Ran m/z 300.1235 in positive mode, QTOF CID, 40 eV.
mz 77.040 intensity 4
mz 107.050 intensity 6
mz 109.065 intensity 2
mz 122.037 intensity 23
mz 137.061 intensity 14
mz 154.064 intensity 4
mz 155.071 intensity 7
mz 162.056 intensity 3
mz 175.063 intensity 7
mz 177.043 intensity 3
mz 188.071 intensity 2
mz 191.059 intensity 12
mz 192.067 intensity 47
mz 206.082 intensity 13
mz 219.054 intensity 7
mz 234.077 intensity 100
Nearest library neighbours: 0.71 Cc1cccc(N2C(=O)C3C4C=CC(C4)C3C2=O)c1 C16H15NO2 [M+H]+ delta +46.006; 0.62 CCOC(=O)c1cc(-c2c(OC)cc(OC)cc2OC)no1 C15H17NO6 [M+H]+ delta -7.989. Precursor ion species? [M+H]+. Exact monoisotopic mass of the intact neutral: 299.1158. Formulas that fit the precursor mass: C17H17NO4 (+1.6 ppm), C9H21N3O6S (+3.7 ppm), C12H18ClN5O2 (+4.4 ppm); 34 CHNOPSFCl formulas within 10 ppm. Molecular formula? C17H17NO4. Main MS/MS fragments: 234.077 C12H12NO4+; 219.054 C11H9NO4+; 206.082 C11H12NO3+; 192.067 C10H10NO3+; 191.059 C10H9NO3+; 175.063 C10H9NO2+; 137.061 C8H9O2+; 122.037 C7H6O2+. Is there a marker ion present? 77.040 = phenyl. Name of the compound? 4-(3,5-dimethoxyphenyl)-4-azatricyclo[5.2.1.0,2,6]dec-8-ene-3,5-dione. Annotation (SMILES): COc1cc(OC)cc(N2C(=O)C3C4C=CC(C4)C3C2=O)c1.
